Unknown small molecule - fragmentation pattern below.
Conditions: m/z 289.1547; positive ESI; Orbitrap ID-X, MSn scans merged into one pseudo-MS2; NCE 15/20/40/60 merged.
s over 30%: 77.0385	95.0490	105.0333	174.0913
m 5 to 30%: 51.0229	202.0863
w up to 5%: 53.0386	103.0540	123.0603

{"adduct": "[M+H]+", "formula": "C16H20N2O3", "groups": "amide; benzene ring; morpholine; pyrrolidine", "smiles": "C1COCCN1C(=O)C1CCCN1C(=O)c1ccccc1"}
